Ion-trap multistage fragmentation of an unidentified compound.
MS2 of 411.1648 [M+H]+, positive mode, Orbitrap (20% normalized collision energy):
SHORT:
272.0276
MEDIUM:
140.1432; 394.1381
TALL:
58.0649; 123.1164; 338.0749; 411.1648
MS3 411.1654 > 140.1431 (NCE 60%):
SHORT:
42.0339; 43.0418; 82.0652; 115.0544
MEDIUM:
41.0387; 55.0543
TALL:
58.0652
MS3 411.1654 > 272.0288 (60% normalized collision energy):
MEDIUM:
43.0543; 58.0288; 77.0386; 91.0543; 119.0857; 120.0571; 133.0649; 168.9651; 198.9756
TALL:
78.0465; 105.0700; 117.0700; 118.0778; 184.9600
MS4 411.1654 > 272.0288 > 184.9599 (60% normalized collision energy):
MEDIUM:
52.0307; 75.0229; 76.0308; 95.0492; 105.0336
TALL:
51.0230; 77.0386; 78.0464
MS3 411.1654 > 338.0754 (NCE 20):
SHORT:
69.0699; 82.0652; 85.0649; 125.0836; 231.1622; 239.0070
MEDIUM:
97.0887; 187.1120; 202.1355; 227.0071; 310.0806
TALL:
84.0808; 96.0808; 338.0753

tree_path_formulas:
C20H32BrN2O2+ -(C11H14BrNO2)-> C9H18N+
C20H32BrN2O2+ -(C9H17N)-> C11H15BrNO2+ -(C4H9NO)-> C7H6BrO+
C20H32BrN2O2+ -(C4H11N)-> C16H21BrNO2+
Q: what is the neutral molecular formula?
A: C20H31BrN2O2
Q: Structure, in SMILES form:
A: CC(C)c1ccc(OCC(=O)NC2CC(C)(C)NC(C)(C)C2)c(Br)c1
